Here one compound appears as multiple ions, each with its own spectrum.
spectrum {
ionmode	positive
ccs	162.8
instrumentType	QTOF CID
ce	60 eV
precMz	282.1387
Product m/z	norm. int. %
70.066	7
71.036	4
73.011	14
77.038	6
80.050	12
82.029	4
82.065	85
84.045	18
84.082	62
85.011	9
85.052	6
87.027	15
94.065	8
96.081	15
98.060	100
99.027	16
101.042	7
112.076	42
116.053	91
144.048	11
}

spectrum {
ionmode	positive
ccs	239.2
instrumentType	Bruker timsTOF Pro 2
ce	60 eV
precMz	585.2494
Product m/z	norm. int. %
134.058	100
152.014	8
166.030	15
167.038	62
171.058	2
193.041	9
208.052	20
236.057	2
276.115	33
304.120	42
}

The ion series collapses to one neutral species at 281.1314 from 282.1387 as [M+H]+; 281.1301 from 585.2494 as [2M+Na]+.
formula	C12H19N5OS
fragments	from the [2M+Na]+ precursor, 304.120 C12H19N5NaOS+; 167.038 C6H7N4S+; 166.030 C6H9NNaOS+; 152.014 C5H7NNaOS+; 134.058 C6H9NNaO+
name	3-[(1-cyclopentyl-1H-1,2,3,4-tetrazol-5-yl)sulfanyl]azepan-2-one
smiles	c1(SC2CCCCNC2=O)nnnn1C1CCCC1
